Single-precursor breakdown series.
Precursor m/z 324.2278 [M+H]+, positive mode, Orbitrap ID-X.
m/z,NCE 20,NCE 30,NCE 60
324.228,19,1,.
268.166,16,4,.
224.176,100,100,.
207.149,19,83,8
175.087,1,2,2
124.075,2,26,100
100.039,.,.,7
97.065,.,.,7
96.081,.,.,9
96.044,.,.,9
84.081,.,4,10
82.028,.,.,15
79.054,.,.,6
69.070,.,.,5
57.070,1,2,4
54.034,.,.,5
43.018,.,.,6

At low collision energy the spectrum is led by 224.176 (C12H22N3O+); at high energy, 124.075 (C7H10NO+) takes over.
Can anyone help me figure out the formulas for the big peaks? 268.166 C13H22N3O3+; 224.176 C12H22N3O+; 207.149 C12H19N2O+; 124.075 C7H10NO+; 82.028 C4H4NO+
Empirical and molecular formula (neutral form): C17H29N3O3
Which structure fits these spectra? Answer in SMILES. CC(C)c1ocnc1CN1CCC(NC(=O)OC(C)(C)C)CC1
Which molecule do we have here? tert-butyl N-(1-{[5-(propan-2-yl)-1,3-oxazol-4-yl]methyl}piperidin-4-yl)carbamate
